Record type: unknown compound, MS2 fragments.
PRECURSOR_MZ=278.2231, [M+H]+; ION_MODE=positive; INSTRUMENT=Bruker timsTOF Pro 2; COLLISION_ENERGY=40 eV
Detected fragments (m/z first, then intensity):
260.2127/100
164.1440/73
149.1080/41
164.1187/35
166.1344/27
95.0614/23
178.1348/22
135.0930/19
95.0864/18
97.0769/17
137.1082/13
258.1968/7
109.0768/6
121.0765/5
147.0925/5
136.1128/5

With [M+H]+ as the ion type, we get M = 278.2231 - 1.0073 = 277.2158.
Filtering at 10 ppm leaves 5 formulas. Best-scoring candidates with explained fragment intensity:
C16H27N3O +1.5 ppm, 98%
C13H28FN3O2 -2.6 ppm, 29%
C14H32NO2P -4.5 ppm, 5%
C15H32ClNO -5.1 ppm, 0%
C9H24FN9 +7.0 ppm, 31%
m/z 260.2127 is explained by C16H27N3O as C16H26N3+; no subformula of C9H24FN9 matches it.
Formula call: C16H27N3O | +1.5 ppm | RDBE 5
Interpreting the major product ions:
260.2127 C16H26N3+, loss of water (H2O)
178.1348 C10H16N3+, loss of C6H12O
166.1344 C9H16N3+, loss of C7H12O
164.1440 C11H18N+, loss of C5H10N2O
164.1187 C9H14N3+, loss of C7H14O
149.1080 C9H13N2+, loss of C7H15NO
95.0614 C5H7N2+, loss of C11H21NO
Candidate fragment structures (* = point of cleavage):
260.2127 *C1(CN2CCCC(c3cc(C)[nH]n3)C2)CCCCC1
178.1348 *CN1CCCC(c2cc(C)[nH]n2)C1
166.1344 *N1CCCC(c2cc(C)[nH]n2)C1
164.1187 *N1CCCC(c2cc(C)[nH]n2)C1
Structure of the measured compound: 1-{[3-(5-methyl-1H-pyrazol-3-yl)piperidin-1-yl]methyl}cyclohexan-1-ol, C16H27N3O, [nH]1nc(C2CCCN(CC3(O)CCCCC3)C2)cc1C.
